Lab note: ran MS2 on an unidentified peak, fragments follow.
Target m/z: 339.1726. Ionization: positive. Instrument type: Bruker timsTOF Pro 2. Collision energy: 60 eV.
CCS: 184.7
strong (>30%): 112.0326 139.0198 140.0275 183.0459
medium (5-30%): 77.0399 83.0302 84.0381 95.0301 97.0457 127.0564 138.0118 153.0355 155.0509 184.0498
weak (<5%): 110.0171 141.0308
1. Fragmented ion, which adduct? [M+H]+
2. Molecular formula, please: C17H23FN2O4
3. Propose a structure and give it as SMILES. COc1cc(F)c(C(=O)N2CCC3OCCN(C)C3C2)cc1OC
